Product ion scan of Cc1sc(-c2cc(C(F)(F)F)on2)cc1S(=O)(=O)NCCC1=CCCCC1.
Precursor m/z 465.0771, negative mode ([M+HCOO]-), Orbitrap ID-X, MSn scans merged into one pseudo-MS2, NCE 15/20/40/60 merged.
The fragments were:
LARGE [over 30%]:
65.998 136.001
MEDIUM [5 to 30%]:
68.996 419.072
